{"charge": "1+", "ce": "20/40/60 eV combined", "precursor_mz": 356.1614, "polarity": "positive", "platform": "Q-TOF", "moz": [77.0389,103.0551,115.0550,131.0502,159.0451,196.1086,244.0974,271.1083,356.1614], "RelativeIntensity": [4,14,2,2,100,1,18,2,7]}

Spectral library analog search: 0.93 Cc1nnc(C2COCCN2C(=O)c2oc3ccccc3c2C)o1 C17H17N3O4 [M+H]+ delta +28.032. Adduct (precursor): [M+H]+. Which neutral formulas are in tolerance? C16H28ClF2NOS (-2.0 ppm), C19H21N3O4 (+2.6 ppm), C11H25N5O6S (+4.4 ppm); 57 CHNOPSFCl formulas within 10 ppm. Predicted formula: C19H21N3O4. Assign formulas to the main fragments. 244.0974 C14H14NO3+, 159.0451 C10H7O2+, 103.0551 C8H7+, 77.0389 C6H5+. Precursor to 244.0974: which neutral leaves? C5H8N2O. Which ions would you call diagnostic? 77.0389 = phenyl. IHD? 11. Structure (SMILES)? o1c(C(C)C)nnc1C1COCCN1C(=O)c1oc2ccccc2c1C.
